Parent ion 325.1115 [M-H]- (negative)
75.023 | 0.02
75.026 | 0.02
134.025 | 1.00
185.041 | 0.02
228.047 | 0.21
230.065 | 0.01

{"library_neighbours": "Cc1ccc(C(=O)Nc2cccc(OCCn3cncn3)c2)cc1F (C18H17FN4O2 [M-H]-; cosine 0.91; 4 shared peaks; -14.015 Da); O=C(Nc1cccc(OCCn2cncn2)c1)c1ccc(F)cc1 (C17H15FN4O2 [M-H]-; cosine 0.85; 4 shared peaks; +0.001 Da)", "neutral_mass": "326.1179", "formula": "C17H15FN4O2", "fragments": "228.047 C13H7FNO2-, 134.025 C7H4NO2-", "smiles": "c1ncnn1CCOc1cccc(NC(=O)c2cccc(F)c2)c1", "name": "3-fluoro-N-{3-[2-(1H-1,2,4-triazol-1-yl)ethoxy]phenyl}benzamide", "instrument": "Bruker timsTOF Pro 2", "collision_energy": "60 eV", "ccs": "185.2"}
